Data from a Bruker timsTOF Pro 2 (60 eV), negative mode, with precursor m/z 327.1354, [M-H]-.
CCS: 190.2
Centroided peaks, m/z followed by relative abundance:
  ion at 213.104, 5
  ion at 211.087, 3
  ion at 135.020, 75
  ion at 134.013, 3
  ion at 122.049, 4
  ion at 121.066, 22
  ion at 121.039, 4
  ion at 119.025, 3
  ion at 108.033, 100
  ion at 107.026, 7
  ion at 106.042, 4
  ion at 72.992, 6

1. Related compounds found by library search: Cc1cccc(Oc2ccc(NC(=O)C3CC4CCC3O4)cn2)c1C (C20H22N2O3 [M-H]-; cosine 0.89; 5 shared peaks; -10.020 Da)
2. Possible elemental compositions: C11H20N8O2S (-1.0 ppm), C18H20N2O4 (+1.1 ppm), C14H26ClFO5 (-7.9 ppm); 52 CHNOPSFCl formulas within 10 ppm
3. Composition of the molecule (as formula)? C18H20N2O4
4. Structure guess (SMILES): CCc1cccc(Oc2ccc(NC(=O)C3COCCO3)cn2)c1
